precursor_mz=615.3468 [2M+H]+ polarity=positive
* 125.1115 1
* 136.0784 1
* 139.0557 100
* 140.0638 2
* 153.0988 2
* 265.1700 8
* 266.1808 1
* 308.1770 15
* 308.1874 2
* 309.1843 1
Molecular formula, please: C16H22FN3O2. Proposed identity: 8-amino-N-[(3-fluoro-4-methoxyphenyl)methyl]-6-azaspiro[3.4]octane-6-carboxamide. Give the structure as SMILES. COc1ccc(CNC(=O)N2CC(N)C3(CCC3)C2)cc1F. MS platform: Bruker timsTOF Pro 2. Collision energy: 40 eV. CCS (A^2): 237.5.
